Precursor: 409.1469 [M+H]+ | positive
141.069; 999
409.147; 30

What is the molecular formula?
C22H18F2N4O2
What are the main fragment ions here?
141.069 C11H9+
Structure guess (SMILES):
c1ccc2cccc(CN(C)C(=O)c3ncn(-c4ccc(OC(F)F)cc4)n3)c2c1
Which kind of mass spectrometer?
Orbitrap ID-X
Energy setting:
NCE 15
